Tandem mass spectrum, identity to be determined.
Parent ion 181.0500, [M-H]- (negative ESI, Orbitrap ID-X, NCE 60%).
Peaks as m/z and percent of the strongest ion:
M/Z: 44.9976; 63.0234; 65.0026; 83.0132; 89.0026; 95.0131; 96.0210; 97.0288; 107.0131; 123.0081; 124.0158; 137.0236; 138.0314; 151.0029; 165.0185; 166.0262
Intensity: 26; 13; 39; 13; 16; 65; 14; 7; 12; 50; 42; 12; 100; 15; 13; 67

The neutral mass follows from [M-H]- as 181.0500 + 1.0073 = 182.0573 Da.
The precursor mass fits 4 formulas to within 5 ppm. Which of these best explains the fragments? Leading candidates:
C4H11ClN4O2 +1.2 ppm, 5%
C7H12F2OS -2.3 ppm, 59%
C9H10O4 -3.5 ppm, 100%
C10H11FS +4.0 ppm, 3%
m/z 95.0131 fits C9H10O4 (as C5H3O2-) and rules out C7H12F2OS.
Taking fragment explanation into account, C9H10O4 ranks highest (-3.5 ppm; RDBE 5).
Diagnostic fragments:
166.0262 C8H6O4-, loss of a methyl radical (CH3)
151.0029 C7H3O4-, loss of C2H6
138.0314 C7H6O3-, loss of C2H3O
124.0158 C6H4O3-, loss of C3H5O
123.0081 C6H3O3-, loss of C3H6O
95.0131 C5H3O2-, loss of C4H6O2
89.0026 C6HO-, loss of C3H8O3
Matched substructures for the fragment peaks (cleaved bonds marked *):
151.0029 *Oc1cc(O)cc(O)c1C(*)=O
138.0314 *c1c(O)cc(O)cc1OC
124.0158 *Oc1cc(O)cc(O)c1*
123.0081 *Oc1cc(O)cc(O)c1*
The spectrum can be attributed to 1-(2,4-Dihydroxy-6-methoxyphenyl)ethan-1-one, C9H10O4, COc1cc(O)cc(O)c1C(C)=O.
Identify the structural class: Organic oxygen compounds / Organooxygen compounds
Producer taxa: Tanacetum densum, Artemisia oliveriana, Artemisia barrelieri
